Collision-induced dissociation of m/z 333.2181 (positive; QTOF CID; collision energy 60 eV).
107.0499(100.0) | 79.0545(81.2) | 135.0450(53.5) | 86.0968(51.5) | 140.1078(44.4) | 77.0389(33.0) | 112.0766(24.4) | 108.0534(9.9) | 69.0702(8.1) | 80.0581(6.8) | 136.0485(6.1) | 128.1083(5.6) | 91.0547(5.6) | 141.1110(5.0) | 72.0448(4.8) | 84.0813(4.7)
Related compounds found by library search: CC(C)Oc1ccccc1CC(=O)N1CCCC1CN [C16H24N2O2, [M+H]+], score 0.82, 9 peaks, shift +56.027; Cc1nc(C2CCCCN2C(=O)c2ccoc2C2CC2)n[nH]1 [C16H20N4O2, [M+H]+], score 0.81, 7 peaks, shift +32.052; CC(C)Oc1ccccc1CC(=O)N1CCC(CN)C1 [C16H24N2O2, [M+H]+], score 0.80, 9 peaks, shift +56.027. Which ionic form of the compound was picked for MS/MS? [M+H]+. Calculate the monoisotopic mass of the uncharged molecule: 332.2100. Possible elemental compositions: C12H28N8OS (+0.4 ppm), C17H33O4P (-2.5 ppm), C19H28N2O3 (+2.5 ppm), C17H30F2N2S (+3.2 ppm), C24H28O (-9.6 ppm); 19 CHNOPSFCl formulas within 10 ppm. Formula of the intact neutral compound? C19H28N2O3. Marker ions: 91.0547 = benzyl/tropylium; 84.0813 = tetrahydropyridinium (piperidine type); 77.0389 = phenyl. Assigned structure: CC(C)Oc1ccccc1CC(=O)NCCC(=O)N1CCCCC1. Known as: N-[3-oxo-3-(piperidin-1-yl)propyl]-2-[2-(propan-2-yloxy)phenyl]acetamide.
